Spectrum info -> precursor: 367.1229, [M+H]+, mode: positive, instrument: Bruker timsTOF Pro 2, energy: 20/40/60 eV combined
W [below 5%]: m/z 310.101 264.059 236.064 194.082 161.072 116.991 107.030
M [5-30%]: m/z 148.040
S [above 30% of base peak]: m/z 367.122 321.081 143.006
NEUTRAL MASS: 366.1146
PRECURSOR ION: C18H21ClFN2O3+
FRAGMENTS: 321.081 C16H15ClFN2O2+, 194.082 C10H12NO3+, 143.006 C7H5ClF+
NEUTRAL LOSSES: C2H6O (ethanol) to 321.081
FORMULA: C18H20ClFN2O3
RDBE: 9
GROUPS: ester, amide, benzene ring, aryl fluoride, aryl chloride
SMILES: CCOC(=O)c1[nH]c(C)c(C(=O)N(C)Cc2c(F)cccc2Cl)c1C
